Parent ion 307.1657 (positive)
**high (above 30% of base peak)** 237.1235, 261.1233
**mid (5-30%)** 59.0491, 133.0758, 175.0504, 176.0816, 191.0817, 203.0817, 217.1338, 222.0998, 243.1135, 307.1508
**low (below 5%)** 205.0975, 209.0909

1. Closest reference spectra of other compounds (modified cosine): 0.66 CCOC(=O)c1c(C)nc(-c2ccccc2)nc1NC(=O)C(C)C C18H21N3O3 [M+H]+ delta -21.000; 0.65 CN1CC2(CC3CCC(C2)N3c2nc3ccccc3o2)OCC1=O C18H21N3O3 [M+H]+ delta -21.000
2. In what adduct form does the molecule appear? [M+H]+
3. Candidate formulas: C16H28ClFS (0.0 ppm), C9H22N8O2S (-0.7 ppm), C16H22N2O4 (+1.5 ppm), C11H23ClN6O2 (+4.3 ppm); 12 CHNOPSFCl formulas within 5 ppm
4. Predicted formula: C16H22N2O4
5. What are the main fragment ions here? 261.1233 C14H17N2O3+; 243.1135 C14H15N2O2+; 237.1235 C12H17N2O3+; 222.0998 C11H14N2O3+; 203.0817 C11H11N2O2+
6. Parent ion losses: C2H6O (ethanol) to 261.1233
7. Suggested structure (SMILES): CCOC(=O)Nc1ccc2c(c1)N(CC)C(=O)C(C)(C)CO2
8. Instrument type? Orbitrap ID-X
9. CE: NCE 30
